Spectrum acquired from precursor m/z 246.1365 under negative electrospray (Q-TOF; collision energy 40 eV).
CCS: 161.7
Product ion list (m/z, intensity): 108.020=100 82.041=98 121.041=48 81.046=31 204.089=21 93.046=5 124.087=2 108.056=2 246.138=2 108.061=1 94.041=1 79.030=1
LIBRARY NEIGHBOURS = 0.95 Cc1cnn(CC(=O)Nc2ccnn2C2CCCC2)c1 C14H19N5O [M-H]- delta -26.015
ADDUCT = [M-H]-
FORMULA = C12H17N5O
PRECURSOR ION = C12H16N5O-
SMILES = CC(C)n1nccc1NC(=O)Cn1cc(C)cn1
